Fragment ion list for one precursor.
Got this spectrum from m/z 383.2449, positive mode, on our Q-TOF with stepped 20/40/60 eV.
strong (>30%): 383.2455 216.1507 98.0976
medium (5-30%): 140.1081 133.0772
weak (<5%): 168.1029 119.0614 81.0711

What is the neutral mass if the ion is [M+H]+? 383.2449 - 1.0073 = 382.2376 Da.
Elemental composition C22H30N4O2 (+2.0 ppm, RDBE 10), picked from 43 formulas within 10 ppm.
Interpretation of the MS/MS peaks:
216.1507 C13H18N3+, loss of C9H13NO2
168.1029 C9H14NO2+, loss of C13H17N3
140.1081 C8H14NO+, loss of C14H17N3O
133.0772 C8H9N2+, loss of C14H22N2O2
119.0614 C7H7N2+, loss of C15H24N2O2
98.0976 C6H12N+, loss of C16H19N3O2
Structural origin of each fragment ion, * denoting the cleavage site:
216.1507 *N1CCCC(Cn2cnc3ccccc32)C1
168.1029 *C(=O)C1(NC(C)=O)CCCCC1
140.1081 *C1(NC(C)=O)CCCCC1
133.0772 *Cn1cnc2ccccc21
Pretty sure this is O=C(N1CCCC(Cn2cnc3ccccc32)C1)C1(NC(C)=O)CCCCC1 - formula checks out as C22H30N4O2.
